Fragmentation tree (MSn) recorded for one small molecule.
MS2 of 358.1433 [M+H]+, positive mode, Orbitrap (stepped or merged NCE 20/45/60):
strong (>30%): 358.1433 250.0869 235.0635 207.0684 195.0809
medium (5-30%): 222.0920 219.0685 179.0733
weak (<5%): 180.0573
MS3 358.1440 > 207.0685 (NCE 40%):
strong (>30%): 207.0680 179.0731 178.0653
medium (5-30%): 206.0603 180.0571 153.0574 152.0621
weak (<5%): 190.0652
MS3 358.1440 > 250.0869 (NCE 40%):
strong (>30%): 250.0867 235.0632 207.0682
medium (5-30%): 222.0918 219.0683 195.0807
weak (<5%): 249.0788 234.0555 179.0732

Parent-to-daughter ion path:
C23H20NO3+ -(C9H11O2)-> C14H9NO+
C23H20NO3+ -(C7H8O)-> C16H12NO2+
Formula:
C23H19NO3
Predicted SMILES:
COc1ccc(C(=C2C(=O)Nc3ccccc32)c2ccc(OC)cc2)cc1
